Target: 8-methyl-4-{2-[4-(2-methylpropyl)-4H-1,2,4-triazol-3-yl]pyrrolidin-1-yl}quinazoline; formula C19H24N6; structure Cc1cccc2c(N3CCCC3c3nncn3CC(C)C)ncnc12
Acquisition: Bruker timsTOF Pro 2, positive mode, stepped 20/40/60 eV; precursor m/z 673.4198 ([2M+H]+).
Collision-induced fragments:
337.2135 100 C19H25N6+
249.1262 10
212.1180 12 C13H14N3+
CCS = 241.1
